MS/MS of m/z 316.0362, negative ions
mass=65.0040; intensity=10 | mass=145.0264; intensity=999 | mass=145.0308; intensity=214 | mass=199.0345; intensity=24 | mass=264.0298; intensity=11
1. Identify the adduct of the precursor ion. [M-H]-
2. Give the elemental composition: C14H11ClF3NO2
3. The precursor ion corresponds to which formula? C14H10ClF3NO2-
4. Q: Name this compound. 5-chloro-N-{1-[4-(trifluoromethyl)phenyl]ethyl}furan-2-carboxamide
5. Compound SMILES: CC(NC(=O)c1ccc(Cl)o1)c1ccc(C(F)(F)F)cc1
6. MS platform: Bruker timsTOF Pro 2
7. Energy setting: 40 eV
8. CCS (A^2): 170.7
